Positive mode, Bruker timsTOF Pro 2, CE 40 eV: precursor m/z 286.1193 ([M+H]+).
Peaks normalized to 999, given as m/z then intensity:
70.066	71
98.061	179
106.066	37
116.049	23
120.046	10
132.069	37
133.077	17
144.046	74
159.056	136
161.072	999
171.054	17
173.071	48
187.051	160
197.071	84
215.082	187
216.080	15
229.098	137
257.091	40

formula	C15H15N3O3
smiles	O=C1CCC(C(=O)Nc2cccc(-c3ncco3)c2)CN1
